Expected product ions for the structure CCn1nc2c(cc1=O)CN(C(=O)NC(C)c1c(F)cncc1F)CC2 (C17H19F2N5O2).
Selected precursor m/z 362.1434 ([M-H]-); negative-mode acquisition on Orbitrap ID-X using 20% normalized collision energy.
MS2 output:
41.9981(5)  114.0156(100)  138.0355(8)  165.0463(19)  178.0979(17)  203.0931(10)  247.1193(13)  299.1309(18)  301.1105(3)  342.1366(53)
